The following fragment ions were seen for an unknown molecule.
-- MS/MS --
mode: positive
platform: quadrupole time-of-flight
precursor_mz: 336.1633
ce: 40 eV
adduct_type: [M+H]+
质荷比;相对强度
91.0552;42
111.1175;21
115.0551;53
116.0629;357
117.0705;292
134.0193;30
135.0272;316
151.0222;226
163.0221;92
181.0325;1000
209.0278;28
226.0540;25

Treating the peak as [M+H]+ leaves a neutral of 336.1633 - 1.0073 = 335.1560 Da.
38 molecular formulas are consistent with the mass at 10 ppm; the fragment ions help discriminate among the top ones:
C18H25NO3S +1.5 ppm, 97%
C12H26N5O2PS +4.6 ppm, 92%
C11H22FN7O2S +6.1 ppm, 90%
The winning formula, C18H25NO3S, shows a +1.5 ppm deviation and RDBE 7.
Annotated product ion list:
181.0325 C9H9O2S+, loss of C9H17NO
163.0221 C9H7OS+, loss of C9H19NO2
151.0222 C8H7OS+, loss of C10H19NO2
135.0272 C8H7S+, loss of C10H19NO3
117.0705 C9H9+, loss of C9H17NO3S
116.0629 C9H8+, loss of C9H18NO3S
115.0551 C9H7+, loss of C9H19NO3S
Interpreted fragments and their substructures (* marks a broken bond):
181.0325 *C1CCS(=O)(=O)c2ccccc21
Spectrum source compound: CC1CCC(NC(=O)C2CCS(=O)(=O)c3ccccc32)CC1C, C18H25NO3S.
